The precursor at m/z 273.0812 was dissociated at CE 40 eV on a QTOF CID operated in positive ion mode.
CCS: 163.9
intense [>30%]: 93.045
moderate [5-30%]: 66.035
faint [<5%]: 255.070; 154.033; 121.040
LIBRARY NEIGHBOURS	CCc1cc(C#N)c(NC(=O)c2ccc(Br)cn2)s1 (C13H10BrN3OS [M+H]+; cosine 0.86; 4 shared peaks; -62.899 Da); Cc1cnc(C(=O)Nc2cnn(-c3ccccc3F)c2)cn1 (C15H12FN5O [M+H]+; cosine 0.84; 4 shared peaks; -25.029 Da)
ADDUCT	[M+H]+
FORMULA	C13H12N4OS
FRAGMENTS	93.045 C5H5N2+
SMILES	Cc1cnc(C(=O)Nc2sc(C)c(C)c2C#N)cn1
